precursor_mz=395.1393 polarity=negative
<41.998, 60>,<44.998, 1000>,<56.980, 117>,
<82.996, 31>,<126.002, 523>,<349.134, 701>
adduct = [M+HCOO]-
formula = C16H22N4O3S
fragments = 349.134 C16H21N4O3S-; 126.002 C5H4NOS-; 41.998 CNO-
smiles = CN1CCC(N2CCC(NC(=O)c3ccc(C(N)=O)s3)CC2)C1=O
instrument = Orbitrap ID-X
collision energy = stepped or merged NCE 15/20/60
